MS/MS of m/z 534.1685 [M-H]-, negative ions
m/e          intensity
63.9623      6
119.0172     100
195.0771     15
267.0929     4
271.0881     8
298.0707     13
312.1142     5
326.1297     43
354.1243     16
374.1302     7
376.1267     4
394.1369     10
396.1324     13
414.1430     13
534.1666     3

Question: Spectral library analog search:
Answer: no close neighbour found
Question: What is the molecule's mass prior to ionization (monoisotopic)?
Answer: 535.1764
Question: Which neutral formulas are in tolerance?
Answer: C23H29F4N3O5S (-1.2 ppm), C20H36ClFNO10P (+1.6 ppm), C23H30ClN7O4S (-2.0 ppm), C25H33ClF3NO4S (-2.5 ppm), C18H33Cl2F6N5S (+3.7 ppm); 227 CHNOPSFCl formulas within 5 ppm
Question: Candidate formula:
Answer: C23H29F4N3O5S
Question: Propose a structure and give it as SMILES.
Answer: CCC(NC(=O)C(CS(=O)(=O)CC1CC1)NC(c1ccc(F)cc1)C(F)(F)F)C(=O)C(=O)NC1CC1
Question: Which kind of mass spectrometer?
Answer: Orbitrap ID-X
Question: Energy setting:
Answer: 20% (normalized)
